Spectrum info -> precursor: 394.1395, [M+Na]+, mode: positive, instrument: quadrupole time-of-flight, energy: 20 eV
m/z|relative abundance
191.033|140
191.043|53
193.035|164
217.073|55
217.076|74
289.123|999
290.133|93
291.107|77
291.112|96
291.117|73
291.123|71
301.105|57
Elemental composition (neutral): C19H22ClN5O. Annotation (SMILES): c1cc(-n2cc(CN3CCN(Cc4cc(C)on4)CC3)cn2)ccc1Cl.
